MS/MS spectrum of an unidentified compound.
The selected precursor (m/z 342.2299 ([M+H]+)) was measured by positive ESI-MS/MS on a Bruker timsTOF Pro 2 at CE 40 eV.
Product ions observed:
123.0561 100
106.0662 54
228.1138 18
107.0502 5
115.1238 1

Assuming [M+H]+, what neutral mass results? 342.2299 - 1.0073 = 341.2226 Da.
At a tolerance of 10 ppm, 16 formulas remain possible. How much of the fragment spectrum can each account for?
C16H28FN5O2 -0.2 ppm, 100%
C17H32N3O2P -1.7 ppm, 90%
C18H32ClN3O -2.2 ppm, 90%
C19H27N5O +3.1 ppm, 100%
Fragment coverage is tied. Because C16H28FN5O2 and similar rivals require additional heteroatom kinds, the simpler C19H27N5O is chosen (+3.1 ppm; RDBE 9).
Fragment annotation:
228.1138 C13H14N3O+, loss of C6H14N2
123.0561 C6H7N2O+, loss of C13H21N3
106.0662 C7H8N+, loss of C12H20N4O
Portions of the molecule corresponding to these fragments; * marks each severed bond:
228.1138 *Cc1ccc(NC(=O)c2cc(CC)n[nH]2)cc1
123.0561 *C(=O)c1cc(CC)n[nH]1
106.0662 *Cc1ccc(N*)cc1
Identified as C(c1ccc(NC(=O)c2cc(CC)n[nH]2)cc1)N1CCN(CC)CC1 (molecular formula C19H27N5O).
